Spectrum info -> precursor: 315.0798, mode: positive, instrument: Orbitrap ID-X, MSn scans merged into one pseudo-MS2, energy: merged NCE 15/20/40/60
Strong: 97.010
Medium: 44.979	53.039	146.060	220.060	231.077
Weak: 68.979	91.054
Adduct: [M+H]+
Formula: C16H14N2O3S
Smiles: COc1ccc(-c2cnc(C(=O)NCc3cccs3)o2)cc1
